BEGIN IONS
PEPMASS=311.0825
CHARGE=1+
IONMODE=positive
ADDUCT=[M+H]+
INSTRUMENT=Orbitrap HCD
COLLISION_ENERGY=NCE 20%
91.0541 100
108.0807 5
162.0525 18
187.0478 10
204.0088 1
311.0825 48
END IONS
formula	C15H13F3N2S
fragments	162.0525 C7H7F3N+; 108.0807 C7H10N+; 91.0541 C7H7+
diagnostic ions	91.0541 = benzyl/tropylium
smiles	FC(F)(F)c1cccc(NC(=S)NCc2ccccc2)c1
name	N-benzyl-N'-[3-(trifluoromethyl)phenyl]thiourea
